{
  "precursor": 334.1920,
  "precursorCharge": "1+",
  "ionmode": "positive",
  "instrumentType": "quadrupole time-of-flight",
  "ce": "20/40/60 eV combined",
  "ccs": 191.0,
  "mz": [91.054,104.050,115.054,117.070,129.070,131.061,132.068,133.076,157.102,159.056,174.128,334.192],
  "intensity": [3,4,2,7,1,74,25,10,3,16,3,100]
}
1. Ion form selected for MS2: [M+H]+
2. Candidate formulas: C21H23N3O (+1.8 ppm), C11H24FN9S (-3.7 ppm), C16H23F4N3 (+5.7 ppm), C14H28N3O4P (+8.9 ppm); 26 CHNOPSFCl formulas within 10 ppm
3. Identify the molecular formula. C21H23N3O
4. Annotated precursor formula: C21H24N3O+
5. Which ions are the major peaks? 159.056 C9H7N2O+; 133.076 C8H9N2+; 132.068 C8H8N2+; 131.061 C8H7N2+; 117.070 C9H9+
6. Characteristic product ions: 91.054 = benzyl/tropylium
7. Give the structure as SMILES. c1ccc2c(CC(=O)N3CCC(c4ccccc4)C3(C)C)c[nH]c2n1
